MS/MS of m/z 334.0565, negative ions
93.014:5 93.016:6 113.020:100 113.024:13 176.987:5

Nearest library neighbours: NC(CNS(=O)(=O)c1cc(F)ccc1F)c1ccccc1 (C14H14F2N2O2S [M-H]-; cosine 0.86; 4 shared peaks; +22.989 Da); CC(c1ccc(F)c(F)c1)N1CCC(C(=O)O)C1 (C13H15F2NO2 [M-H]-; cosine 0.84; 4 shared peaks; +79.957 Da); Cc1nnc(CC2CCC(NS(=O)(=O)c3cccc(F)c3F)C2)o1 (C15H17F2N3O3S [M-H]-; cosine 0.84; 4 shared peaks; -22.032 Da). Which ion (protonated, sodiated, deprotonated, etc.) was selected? [M+HCOO]-. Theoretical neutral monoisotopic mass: 289.0584. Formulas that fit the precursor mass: C12H13F2NO3S (-0.4 ppm), C6H14F2N5O2PS (+3.1 ppm), C12H11ClF3N3 (-3.7 ppm), C8H12F4N3O2P (-7.0 ppm); 44 CHNOPSFCl formulas within 10 ppm. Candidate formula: C12H13F2NO3S. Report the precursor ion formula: C13H14F2NO5S-. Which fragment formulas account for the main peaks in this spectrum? 113.020 C6H3F2-; 93.014 C6H2F-. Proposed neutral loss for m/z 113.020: C7H11NO5S. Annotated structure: O=C(NCCS(=O)(=O)c1ccc(F)c(F)c1)C1CC1. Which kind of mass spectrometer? Bruker timsTOF Pro 2. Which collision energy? 60 eV. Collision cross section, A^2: 165.0.
